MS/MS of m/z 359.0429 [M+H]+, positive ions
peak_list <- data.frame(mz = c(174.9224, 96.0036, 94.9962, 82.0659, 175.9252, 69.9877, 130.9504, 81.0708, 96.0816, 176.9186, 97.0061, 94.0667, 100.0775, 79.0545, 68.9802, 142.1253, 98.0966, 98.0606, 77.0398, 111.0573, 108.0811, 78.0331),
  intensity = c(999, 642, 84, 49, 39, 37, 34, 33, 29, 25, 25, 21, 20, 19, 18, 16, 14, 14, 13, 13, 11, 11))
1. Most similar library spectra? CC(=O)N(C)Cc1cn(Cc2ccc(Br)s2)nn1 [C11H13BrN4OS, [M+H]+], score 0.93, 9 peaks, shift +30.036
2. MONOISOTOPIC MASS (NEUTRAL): 358.0351
3. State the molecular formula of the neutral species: C14H19BrN2O2S
4. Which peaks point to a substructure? 100.0775 = methylene-morpholinium
5. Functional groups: urea, morpholine, thiophene, aryl bromide
6. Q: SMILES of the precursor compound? CC1(C2CC2)CN(C(=O)NCc2ccc(Br)s2)CCO1
7. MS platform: Bruker timsTOF Pro 2
8. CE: 60 eV
9. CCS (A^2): 175.3
